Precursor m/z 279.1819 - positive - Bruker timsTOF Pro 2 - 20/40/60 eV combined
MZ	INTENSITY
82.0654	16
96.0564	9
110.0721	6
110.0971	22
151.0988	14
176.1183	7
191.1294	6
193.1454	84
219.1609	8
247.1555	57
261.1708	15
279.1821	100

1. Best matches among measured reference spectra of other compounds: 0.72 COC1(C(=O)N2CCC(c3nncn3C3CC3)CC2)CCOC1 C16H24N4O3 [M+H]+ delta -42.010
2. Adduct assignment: [M+H]+
3. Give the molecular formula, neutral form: C14H22N4O2
4. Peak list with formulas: 261.1708 C14H21N4O+; 247.1555 C13H19N4O+; 219.1609 C12H19N4+; 193.1454 C10H17N4+; 151.0988 C7H11N4+; 110.0971 C7H12N+; 96.0564 C4H6N3+; 82.0654 C5H8N+
5. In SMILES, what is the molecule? COC(C)C(=O)N1CCC(c2nncn2C2CC2)CC1
6. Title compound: 1-[4-(4-cyclopropyl-4H-1,2,4-triazol-3-yl)piperidin-1-yl]-2-methoxypropan-1-one
